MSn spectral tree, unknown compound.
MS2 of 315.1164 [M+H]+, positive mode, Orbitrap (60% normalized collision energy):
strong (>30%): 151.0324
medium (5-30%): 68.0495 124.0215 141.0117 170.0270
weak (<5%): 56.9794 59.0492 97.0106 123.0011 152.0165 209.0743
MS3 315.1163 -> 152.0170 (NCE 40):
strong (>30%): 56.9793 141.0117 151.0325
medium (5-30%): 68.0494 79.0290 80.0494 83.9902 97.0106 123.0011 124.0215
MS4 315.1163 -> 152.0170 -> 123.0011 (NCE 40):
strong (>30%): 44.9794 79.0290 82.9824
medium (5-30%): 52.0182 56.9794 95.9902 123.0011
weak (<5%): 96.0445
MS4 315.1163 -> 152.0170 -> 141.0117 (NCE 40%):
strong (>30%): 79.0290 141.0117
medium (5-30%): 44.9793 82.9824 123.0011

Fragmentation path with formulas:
C17H19N2O2S+ -(C10H13NO)-> C7H6NOS+
Q: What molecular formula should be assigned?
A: C17H18N2O2S
Q: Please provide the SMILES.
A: CC1COc2ccccc2CN1C(=O)c1csc(C2CC2)n1
